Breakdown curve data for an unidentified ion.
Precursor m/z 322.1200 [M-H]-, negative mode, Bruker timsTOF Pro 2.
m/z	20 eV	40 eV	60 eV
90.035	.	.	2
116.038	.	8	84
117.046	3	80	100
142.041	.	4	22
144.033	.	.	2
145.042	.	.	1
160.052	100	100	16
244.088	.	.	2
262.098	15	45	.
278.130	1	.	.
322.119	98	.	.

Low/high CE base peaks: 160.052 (C8H6N3O-) / 117.046 (C7H5N2-).
Q: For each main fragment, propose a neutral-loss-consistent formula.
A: 262.098 C16H12N3O-; 160.052 C8H6N3O-; 142.041 C8H4N3-; 117.046 C7H5N2-; 116.038 C7H4N2-
Q: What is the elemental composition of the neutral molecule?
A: C18H17N3O3
Q: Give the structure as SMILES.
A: Cc1ccccc1C(CC(=O)O)NC(=O)c1ccc2[nH]ncc2c1
